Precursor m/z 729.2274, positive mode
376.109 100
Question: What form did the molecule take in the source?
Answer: [2M+Na]+
Question: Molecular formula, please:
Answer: C16H17F2N3O4
Question: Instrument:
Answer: Bruker timsTOF Pro 2
Question: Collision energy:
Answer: 40 eV
Question: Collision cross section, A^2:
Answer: 250.1
